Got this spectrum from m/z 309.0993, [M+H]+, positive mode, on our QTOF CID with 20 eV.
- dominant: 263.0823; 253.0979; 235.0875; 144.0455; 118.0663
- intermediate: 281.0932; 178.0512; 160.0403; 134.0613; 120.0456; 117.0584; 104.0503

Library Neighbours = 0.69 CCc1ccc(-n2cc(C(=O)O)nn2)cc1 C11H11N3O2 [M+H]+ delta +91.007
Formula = C16H12N4O3
Fragments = 120.0456 C7H6NO+, 104.0503 C7H6N+
Smiles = c1ccc(-n2cc(C(=O)Nc3cccc(C(=O)O)c3)nn2)cc1
Name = 3-(1-phenyl-1H-1,2,3-triazole-4-amido)benzoic acid
